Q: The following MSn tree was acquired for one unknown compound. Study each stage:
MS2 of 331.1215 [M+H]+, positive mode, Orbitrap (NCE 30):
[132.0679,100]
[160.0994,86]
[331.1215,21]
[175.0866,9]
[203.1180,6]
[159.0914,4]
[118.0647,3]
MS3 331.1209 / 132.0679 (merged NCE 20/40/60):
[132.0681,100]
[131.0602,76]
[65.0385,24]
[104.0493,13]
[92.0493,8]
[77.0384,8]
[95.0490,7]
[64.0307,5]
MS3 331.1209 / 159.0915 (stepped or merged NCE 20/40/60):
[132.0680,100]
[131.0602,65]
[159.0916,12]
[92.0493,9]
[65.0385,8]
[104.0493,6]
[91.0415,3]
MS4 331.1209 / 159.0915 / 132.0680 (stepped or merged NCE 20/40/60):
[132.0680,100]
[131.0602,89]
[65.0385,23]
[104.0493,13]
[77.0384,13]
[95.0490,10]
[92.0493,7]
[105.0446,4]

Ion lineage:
C18H20ClN2O2+, minus C10H12ClO2 gives C8H8N2+
C18H20ClN2O2+, minus C8H9ClO2 gives C10H11N2+, minus C2H3 gives C8H8N2+
Best-fit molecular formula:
C18H19ClN2O2
Best-matching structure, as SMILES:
CCOCCn1c(COc2ccc(Cl)cc2)nc2ccccc21
